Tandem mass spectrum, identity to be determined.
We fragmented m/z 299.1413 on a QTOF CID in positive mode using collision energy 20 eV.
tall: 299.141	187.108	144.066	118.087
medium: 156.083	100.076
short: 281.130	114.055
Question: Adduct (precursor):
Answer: [M+H]+
Question: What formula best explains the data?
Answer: C14H19FN2O4
Question: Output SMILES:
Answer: O=C(NCCOc1cccc(F)c1)N1CCOC(CO)C1
Question: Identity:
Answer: N-[2-(3-fluorophenoxy)ethyl]-2-(hydroxymethyl)morpholine-4-carboxamide
